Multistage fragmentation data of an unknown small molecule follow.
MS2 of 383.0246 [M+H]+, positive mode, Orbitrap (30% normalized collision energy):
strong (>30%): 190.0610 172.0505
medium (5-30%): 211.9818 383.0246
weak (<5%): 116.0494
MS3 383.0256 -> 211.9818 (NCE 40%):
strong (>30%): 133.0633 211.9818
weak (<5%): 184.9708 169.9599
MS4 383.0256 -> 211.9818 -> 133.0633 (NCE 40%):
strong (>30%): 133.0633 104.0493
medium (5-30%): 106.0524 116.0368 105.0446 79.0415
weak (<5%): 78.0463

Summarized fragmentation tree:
C16H12BrN6O+ -(C9H5N3O)-> C7H7BrN3+ -(Br)-> C7H7N3+
Question: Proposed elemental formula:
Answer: C16H11BrN6O
Question: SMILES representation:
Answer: O=C(Nc1n[nH]c2cc(Br)ccc12)c1cc(-c2cccnc2)n[nH]1
